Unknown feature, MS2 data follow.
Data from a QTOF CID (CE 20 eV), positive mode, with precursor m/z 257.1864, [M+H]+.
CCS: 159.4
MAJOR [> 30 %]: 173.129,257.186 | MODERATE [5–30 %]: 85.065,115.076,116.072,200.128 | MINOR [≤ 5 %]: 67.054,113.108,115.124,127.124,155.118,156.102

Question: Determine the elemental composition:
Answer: C13H24N2O3
Question: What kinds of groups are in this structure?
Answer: amide; secondary amine; piperazine
Question: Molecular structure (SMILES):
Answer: CC1CN(C(=O)COCC2CCCO2)CC(C)N1
Question: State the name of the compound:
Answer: 1-(3,5-dimethylpiperazin-1-yl)-2-[(oxolan-2-yl)methoxy]ethan-1-one
